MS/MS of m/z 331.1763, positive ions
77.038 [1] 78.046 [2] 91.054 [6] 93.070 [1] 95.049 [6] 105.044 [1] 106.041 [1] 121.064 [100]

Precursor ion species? [M+H]+
Mass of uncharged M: 330.1692
Formulas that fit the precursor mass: C17H22N4O3 (-0.5 ppm), C10H19FN10O2 (+4.2 ppm), C17H25ClF2N2 (+4.8 ppm); 21 CHNOPSFCl formulas within 5 ppm
Chemical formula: C17H22N4O3
Fragment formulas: 121.064 C8H9O+; 95.049 C6H7O+; 91.054 C7H7+
Which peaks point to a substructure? 121.064 = methoxybenzyl; 91.054 = benzyl/tropylium
Any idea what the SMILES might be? COc1ccc(Cn2ccc(NC(=O)N3CCOC(C)C3)n2)cc1
Instrument: Orbitrap ID-X
Collision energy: NCE 60
